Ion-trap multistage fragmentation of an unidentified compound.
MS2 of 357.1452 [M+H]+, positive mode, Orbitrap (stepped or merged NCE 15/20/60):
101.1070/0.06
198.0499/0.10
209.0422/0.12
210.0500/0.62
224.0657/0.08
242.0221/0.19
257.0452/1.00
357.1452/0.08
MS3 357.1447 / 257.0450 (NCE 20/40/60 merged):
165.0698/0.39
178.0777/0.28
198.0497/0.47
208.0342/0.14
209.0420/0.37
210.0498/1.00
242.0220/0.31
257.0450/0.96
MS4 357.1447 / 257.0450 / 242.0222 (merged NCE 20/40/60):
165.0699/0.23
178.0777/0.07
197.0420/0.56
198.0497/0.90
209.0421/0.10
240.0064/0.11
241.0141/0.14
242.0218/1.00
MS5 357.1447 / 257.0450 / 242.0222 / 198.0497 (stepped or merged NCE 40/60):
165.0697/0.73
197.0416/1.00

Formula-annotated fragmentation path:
C20H25N2S2+, minus C5H12N2 gives C15H13S2+, minus CH3 gives C14H10S2+, minus CS gives C13H10S+
{"formula": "C20H24N2S2", "smiles": "CSc1ccc2c(c1)C(N1CCN(C)CC1)Cc1ccccc1S2"}
